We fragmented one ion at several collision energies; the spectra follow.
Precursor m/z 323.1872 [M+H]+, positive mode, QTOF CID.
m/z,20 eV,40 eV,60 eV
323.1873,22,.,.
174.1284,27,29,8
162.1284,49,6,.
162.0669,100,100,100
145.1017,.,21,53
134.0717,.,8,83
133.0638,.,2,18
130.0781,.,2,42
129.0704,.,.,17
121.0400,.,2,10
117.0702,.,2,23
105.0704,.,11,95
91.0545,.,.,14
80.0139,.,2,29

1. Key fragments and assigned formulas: 174.1284 C12H16N+, 162.1284 C11H16N+, 162.0669 C8H8N3O+, 145.1017 C11H13+, 134.0717 C7H8N3+, 130.0781 C10H10+, 129.0704 C10H9+, 117.0702 C9H9+
2. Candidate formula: C19H22N4O
3. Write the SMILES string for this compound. COc1ccc2nc(CN3CCC(c4cccc(C)c4)C3)[nH]c2n1
